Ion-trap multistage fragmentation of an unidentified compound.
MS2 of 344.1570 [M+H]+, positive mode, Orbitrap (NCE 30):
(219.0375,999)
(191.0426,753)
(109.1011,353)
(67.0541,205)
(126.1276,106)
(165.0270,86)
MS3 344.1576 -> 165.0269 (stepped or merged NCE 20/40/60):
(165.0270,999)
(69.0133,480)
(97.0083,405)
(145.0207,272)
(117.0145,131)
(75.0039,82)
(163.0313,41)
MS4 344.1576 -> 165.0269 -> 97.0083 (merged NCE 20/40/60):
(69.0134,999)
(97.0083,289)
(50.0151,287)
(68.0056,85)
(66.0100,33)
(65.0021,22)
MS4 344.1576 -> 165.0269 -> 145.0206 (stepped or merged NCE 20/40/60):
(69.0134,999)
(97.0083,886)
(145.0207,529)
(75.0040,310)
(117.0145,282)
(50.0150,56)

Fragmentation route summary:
C16H21F3N3O2+ -(C11H17NO)-> C5H4F3N2O+ -(FH)-> C5H3F2N2O+
Formula	C16H20F3N3O2
Smiles	CC(C(=O)NCCC1=CCCCC1)n1nc(C(F)(F)F)ccc1=O
